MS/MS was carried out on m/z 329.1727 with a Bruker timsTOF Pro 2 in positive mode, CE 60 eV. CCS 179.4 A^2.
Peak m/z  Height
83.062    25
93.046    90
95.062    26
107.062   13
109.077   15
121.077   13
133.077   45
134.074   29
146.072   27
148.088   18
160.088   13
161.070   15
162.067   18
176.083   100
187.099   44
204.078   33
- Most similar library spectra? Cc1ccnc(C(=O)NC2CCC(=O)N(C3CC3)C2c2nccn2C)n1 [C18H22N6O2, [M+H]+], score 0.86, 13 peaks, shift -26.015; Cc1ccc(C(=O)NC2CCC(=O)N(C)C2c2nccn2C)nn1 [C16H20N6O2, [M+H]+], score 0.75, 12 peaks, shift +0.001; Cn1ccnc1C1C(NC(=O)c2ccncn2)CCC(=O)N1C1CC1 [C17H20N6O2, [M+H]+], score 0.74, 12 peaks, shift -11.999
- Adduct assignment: [M+H]+
- Formulas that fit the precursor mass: C16H20N6O2 (+2.0 ppm), C13H24ClF3N4 (+3.9 ppm), C13H24N6O2S (-8.3 ppm), C17H29O2PS (+8.6 ppm), C17H25FO5 (-9.7 ppm); 45 CHNOPSFCl formulas within 10 ppm
- Formula: C16H20N6O2
- Elemental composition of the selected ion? C16H21N6O2+
- Note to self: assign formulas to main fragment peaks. 204.078 C10H10N3O2+, 187.099 C10H11N4+, 176.083 C9H10N3O+, 133.077 C8H9N2+, 93.046 C5H5N2+
- 2D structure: C1(c2nccn2C)C(NC(=O)c2nccc(C)n2)CCC(=O)N1C
